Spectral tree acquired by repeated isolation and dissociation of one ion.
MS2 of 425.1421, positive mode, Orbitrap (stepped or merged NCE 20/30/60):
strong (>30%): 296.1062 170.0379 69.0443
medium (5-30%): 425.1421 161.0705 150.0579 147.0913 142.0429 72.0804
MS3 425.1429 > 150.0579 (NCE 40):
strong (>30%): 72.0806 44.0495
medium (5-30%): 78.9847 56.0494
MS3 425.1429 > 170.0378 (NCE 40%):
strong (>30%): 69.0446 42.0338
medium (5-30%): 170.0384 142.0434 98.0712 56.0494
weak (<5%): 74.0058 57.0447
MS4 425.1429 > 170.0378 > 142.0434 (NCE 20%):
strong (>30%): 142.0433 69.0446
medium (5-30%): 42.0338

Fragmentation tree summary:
C17H25N6O3S2+ -(C12H13N5OS)-> C5H12NO2S+
C17H25N6O3S2+ -(C11H17N3O2S)-> C6H8N3OS+ -(CO)-> C5H8N3S+
ADDUCT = [M+H]+
FORMULA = C17H24N6O3S2
SMILES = Cc1nnc(SCC(=O)Nc2ccccc2N2CCN(S(C)(=O)=O)CC2)n1C
